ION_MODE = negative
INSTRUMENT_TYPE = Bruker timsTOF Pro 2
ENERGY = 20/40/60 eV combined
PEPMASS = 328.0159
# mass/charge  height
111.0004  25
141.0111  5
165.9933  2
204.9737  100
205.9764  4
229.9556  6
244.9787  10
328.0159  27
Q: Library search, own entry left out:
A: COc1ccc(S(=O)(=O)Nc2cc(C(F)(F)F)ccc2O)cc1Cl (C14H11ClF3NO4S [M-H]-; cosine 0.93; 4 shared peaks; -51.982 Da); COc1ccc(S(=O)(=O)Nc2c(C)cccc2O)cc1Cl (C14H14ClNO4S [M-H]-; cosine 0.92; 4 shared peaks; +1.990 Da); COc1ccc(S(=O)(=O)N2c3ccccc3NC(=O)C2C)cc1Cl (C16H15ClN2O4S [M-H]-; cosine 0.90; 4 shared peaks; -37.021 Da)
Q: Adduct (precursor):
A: [M-H]-
Q: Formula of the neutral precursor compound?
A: C12H12ClN3O4S
Q: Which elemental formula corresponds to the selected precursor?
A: C12H11ClN3O4S-
Q: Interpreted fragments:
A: 204.9737 C7H6ClO3S-; 141.0111 C7H6ClO-; 111.0004 C6H4Cl-
Q: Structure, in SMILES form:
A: COc1ccc(S(=O)(=O)Nc2noc(C3CC3)n2)cc1Cl
Q: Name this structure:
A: 3-chloro-N-(5-cyclopropyl-1,2,4-oxadiazol-3-yl)-4-methoxybenzene-1-sulfonamide
